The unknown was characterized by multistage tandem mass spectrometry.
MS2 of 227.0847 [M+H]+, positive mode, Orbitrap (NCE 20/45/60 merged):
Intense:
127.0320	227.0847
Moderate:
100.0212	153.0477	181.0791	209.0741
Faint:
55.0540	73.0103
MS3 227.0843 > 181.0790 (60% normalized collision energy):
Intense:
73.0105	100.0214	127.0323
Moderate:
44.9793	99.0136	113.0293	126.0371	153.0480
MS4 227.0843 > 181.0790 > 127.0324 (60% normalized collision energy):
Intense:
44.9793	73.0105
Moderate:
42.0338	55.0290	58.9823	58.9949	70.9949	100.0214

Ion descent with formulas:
C10H15N2O2S+ -(CH2O2)-> C9H13N2S+ -(C4H6)-> C5H7N2S+
formula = C10H14N2O2S
smiles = Cc1csc(N2CCC(C(=O)O)CC2)n1
